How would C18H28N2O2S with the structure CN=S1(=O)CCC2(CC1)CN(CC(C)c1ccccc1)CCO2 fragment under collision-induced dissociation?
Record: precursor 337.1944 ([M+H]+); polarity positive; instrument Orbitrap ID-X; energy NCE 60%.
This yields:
[44.0493, 29] [56.0492, 245] [74.0597, 44] [79.0539, 37] [81.0695, 71] [91.0539, 1000] [119.0852, 41] [126.0910, 48]
